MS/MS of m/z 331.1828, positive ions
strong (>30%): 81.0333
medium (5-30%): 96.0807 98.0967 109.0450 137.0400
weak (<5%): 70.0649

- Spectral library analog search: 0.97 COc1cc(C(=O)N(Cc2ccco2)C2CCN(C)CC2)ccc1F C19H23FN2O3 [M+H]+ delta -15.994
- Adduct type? [M+H]+
- What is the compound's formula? C19H23FN2O2
- Can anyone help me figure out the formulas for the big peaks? 137.0400 C8H6FO+; 109.0450 C7H6F+; 98.0967 C6H12N+; 96.0807 C6H10N+; 81.0333 C5H5O+
- What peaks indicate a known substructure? 109.0450 = fluorobenzyl
- SMILES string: Cc1cc(C(=O)N(Cc2ccco2)C2CCN(C)CC2)ccc1F
- MS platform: Bruker timsTOF Pro 2
- Collision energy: 40 eV
- Collision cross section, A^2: 179.1
